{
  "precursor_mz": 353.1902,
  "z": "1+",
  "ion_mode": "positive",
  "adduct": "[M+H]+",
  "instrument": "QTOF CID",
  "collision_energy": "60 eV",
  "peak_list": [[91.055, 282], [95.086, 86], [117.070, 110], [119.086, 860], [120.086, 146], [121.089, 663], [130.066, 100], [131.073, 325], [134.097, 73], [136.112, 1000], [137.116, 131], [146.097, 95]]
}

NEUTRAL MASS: 352.1821
PRECURSOR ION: C18H29N2O3S+
FORMULA: C18H28N2O3S
GROUPS: amide, sulfonamide, benzene ring
SMILES: Cc1cc(C)c(NC(=O)CNS(=O)(=O)CC2CCCCC2)c(C)c1
NAME: 2-(cyclohexylmethanesulfonamido)-N-(2,4,6-trimethylphenyl)acetamide
